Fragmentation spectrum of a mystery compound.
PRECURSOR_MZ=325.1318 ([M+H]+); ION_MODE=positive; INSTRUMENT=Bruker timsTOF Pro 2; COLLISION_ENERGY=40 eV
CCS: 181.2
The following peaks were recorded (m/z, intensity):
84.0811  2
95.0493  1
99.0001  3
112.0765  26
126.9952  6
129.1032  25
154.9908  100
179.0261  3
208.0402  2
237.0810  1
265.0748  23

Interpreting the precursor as [M+H]+ gives M = 325.1318 - 1.0073, i.e. 324.1245 Da.
Got 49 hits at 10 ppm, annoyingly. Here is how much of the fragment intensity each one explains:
C16H21ClN2O3 +1.4 ppm, 97%
C15H21N2O4P +1.9 ppm, 97%
C10H16N10OS +4.9 ppm, 95%
The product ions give C16H21ClN2O3 and C15H21N2O4P the same support; formula: C16H21ClN2O3 (+1.4 ppm, RDBE 7).
Breaking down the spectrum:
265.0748 C13H14ClN2O2+, loss of C3H8O
154.9908 C7H4ClO2+, loss of C9H18N2O
129.1032 C6H13N2O+, loss of C10H9ClO2
126.9952 C6H4ClO+, loss of C10H18N2O2
112.0765 C6H10NO+, loss of C10H12ClNO2
Cleaved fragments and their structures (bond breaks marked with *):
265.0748 *c1ccc(Cl)cc1C(=O)NCC1CCCC(=O)N1
154.9908 *Oc1ccc(Cl)cc1C(*)=O
129.1032 *NCC1CCCC(=O)N1
126.9952 *Oc1ccc(Cl)cc1*
ID: CC(C)Oc1ccc(Cl)cc1C(=O)NCC1CCCC(=O)N1  FORMULA: C16H21ClN2O3
